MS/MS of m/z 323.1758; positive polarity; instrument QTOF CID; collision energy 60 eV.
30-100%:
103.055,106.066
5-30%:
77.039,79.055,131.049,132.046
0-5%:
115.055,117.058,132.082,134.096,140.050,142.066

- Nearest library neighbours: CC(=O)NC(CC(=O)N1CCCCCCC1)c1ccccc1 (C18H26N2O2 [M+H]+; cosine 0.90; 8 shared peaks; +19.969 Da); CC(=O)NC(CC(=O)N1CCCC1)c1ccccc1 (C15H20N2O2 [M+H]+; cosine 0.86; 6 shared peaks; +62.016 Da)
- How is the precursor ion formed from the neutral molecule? [M+H]+
- Molecular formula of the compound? C20H22N2O2
- Do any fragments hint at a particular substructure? 77.039 = phenyl
- Key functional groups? amide, benzene ring
- What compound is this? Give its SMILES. CC(=O)NC(CC(=O)N1CCCc2ccccc21)c1ccccc1
- Title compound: N-[3-oxo-1-phenyl-3-(1,2,3,4-tetrahydroquinolin-1-yl)propyl]acetamide
